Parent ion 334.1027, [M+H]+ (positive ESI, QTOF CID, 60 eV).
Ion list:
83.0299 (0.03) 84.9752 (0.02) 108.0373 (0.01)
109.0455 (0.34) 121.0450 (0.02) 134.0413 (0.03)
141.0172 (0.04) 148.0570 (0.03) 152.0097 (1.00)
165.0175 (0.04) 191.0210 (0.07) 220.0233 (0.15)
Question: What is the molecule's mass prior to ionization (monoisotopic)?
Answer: 333.0947
Question: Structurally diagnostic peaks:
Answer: 109.0455 = fluorobenzyl
Question: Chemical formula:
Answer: C16H16FN3O2S
Question: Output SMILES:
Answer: CC1(C(N)=O)CN(C(=O)c2csc(Cc3cccc(F)c3)n2)C1
